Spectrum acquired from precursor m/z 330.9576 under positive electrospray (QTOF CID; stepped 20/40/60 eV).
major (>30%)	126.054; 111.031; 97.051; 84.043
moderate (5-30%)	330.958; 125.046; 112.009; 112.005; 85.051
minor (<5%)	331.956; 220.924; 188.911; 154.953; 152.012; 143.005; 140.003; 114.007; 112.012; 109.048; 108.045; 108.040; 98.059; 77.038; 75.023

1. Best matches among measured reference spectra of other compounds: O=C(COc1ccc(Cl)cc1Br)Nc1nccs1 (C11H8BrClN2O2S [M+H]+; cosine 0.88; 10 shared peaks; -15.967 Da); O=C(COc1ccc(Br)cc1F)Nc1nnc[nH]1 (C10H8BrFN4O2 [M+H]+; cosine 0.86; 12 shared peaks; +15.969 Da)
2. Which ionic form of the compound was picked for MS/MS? [M+H]+
3. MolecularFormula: C10H8BrClN4O2
4. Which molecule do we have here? 2-(2-bromo-4-chlorophenoxy)-N-(4H-1,2,4-triazol-3-yl)acetamide
5. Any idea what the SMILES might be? O=C(COc1ccc(Cl)cc1Br)Nc1nnc[nH]1
